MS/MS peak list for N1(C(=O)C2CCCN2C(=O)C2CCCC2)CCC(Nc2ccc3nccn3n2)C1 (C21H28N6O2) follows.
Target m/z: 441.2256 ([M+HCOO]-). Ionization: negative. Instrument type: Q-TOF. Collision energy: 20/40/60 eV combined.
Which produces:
113.0710 5
118.0410 3
119.0382 3
133.0526 8
172.0760 2
173.0838 15
202.1097 20
271.1298 4
395.2193 100
CCS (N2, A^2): 213.8
